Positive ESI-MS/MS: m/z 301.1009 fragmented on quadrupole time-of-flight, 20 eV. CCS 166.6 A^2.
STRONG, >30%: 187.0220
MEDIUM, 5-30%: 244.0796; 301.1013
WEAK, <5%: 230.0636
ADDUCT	[M+H]+
FORMULA	C16H16N2O2S
PRECURSOR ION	C16H17N2O2S+
FRAGMENTS	244.0796 C14H14NOS+; 187.0220 C11H7OS+
GROUPS	amide, lactam, benzene ring, piperazine, thiophene
SMILES	CN1CCN(C(=O)c2cscc2-c2ccccc2)CC1=O
